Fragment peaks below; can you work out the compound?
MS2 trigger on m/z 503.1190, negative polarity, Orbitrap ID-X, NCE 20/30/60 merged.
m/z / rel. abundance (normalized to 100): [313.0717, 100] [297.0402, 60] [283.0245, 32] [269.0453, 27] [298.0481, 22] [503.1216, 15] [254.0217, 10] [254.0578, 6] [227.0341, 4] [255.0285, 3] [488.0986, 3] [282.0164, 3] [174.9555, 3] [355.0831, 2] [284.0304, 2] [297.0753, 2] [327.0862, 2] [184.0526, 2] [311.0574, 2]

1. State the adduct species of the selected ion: [M-H]-
2. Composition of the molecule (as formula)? C24H24O12
3. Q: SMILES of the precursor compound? COC(=O)C1OC(Oc2cc3oc(-c4ccc(OC)cc4)cc(=O)c3c(O)c2OC)C(O)C(O)C1O
4. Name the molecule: Comanthosid A
5. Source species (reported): Comanthosphace japonica
